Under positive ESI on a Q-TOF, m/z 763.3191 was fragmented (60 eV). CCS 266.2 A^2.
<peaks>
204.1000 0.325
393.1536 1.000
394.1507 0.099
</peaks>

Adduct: [2M+Na]+
Which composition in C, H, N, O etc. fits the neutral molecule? C19H22N4O4
Label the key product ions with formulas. 393.1536 C19H22N4NaO4+; 204.1000 C10H15NNaO2+
Write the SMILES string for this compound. Cn1nc(-c2ccco2)cc1NC(=O)N(Cc1ccco1)CC1CCCO1
